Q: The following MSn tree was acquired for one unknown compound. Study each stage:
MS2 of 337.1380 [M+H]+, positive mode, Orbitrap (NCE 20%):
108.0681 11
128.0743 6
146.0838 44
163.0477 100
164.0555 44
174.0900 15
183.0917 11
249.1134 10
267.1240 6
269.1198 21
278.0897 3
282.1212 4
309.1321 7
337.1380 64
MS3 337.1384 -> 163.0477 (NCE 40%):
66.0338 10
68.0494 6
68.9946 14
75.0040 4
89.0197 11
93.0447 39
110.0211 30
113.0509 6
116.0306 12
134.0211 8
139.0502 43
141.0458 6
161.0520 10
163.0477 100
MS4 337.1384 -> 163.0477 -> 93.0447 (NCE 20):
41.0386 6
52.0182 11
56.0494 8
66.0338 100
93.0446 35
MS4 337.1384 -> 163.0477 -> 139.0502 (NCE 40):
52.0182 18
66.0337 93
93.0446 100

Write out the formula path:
C15H16F3N6+ -(C9H10N4)-> C6H6F3N2+ -(CHF3)-> C5H5N2+
Formula: C15H15F3N6. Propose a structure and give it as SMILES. c1c(C(F)(F)F)nn(C)c1Cn1cc(-c2cccc(NC)c2)nn1.
